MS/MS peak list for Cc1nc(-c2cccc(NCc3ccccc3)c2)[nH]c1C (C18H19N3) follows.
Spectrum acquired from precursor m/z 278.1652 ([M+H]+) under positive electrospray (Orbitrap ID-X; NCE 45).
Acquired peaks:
[91.054, 59] (C7H7+)
[160.099, 305]
[186.103, 48] (C11H12N3+)
[187.110, 999] (C11H13N3+)
[278.166, 124] (C18H20N3+)
